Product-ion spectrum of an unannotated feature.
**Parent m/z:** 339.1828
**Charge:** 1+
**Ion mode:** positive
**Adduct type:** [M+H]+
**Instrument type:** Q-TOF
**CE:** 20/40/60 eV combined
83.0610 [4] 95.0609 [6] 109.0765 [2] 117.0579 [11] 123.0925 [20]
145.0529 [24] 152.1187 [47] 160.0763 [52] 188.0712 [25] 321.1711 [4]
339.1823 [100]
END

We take [M+H]+, so the intact neutral weighs 339.1828 - 1.0073 = 338.1755 Da.
Formula: C19H22N4O2, +3.7 ppm, RDBE 11 (one of 36 candidates at 10 ppm).
How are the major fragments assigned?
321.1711 C19H21N4O+, loss of water (H2O)
188.0712 C11H10NO2+, loss of C8H13N3
160.0763 C10H10NO+, loss of C9H13N3O
152.1187 C8H14N3+, loss of C11H9NO2
123.0925 C7H11N2+, loss of C12H12N2O2
117.0579 C8H7N+, loss of C11H16N3O2
95.0609 C5H7N2+, loss of C14H16N2O2
Product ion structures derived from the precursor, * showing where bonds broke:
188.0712 *C(=O)Cc1c[nH]c2ccc(OC)cc12
160.0763 *Cc1c[nH]c2ccc(OC)cc12
152.1187 *N1CCC(c2nccn2C)C1
117.0579 *c1ccc2[nH]cc(*)c2c1
Correct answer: COc1ccc2[nH]cc(CC(=O)N3CCC(c4nccn4C)C3)c2c1 with formula C19H22N4O2
